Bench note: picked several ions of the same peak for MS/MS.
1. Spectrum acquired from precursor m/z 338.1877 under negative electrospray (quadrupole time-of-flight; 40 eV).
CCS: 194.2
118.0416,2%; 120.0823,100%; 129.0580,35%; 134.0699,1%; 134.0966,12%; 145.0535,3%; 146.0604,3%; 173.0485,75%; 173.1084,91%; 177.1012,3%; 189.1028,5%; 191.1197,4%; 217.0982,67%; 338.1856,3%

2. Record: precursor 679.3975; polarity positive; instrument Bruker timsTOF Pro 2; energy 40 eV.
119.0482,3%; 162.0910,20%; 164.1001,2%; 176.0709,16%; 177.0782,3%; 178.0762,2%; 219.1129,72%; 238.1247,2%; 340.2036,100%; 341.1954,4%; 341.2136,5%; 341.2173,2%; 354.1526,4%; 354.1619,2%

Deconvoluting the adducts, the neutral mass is 339.1950 from 338.1877 as [M-H]-; 339.1951 from 679.3975 as [2M+H]+.
Which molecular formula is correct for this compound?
C20H25N3O2
Interpreted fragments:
from the [2M+H]+ precursor, 340.2036 C20H26N3O2+; 219.1129 C12H15N2O2+; 176.0709 C10H10NO2+; 162.0910 C10H12NO+; 119.0482 C8H7O+
SMILES:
N(C)(C)Cc1ccc(C(=O)NCC(=O)Nc2ccccc2CC)cc1
